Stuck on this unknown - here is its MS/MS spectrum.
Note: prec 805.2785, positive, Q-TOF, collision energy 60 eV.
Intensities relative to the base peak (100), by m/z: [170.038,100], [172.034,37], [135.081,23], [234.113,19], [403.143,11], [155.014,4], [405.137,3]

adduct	[2M+H]+
formula	C21H23ClN2O4
smiles	COc1ccc(CCNC(=O)C2CC(=O)N(c3cc(Cl)ccc3OC)C2)cc1
